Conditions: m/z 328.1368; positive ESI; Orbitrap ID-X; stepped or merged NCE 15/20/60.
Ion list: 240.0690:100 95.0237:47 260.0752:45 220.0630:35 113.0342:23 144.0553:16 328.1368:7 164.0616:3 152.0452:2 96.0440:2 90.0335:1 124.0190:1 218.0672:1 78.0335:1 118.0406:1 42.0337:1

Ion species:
[M+H]+
Which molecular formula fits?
C14H16F3N5O
Report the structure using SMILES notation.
Cn1cc(NC(=O)c2ccnn2C2CCCC2)c(C(F)(F)F)n1
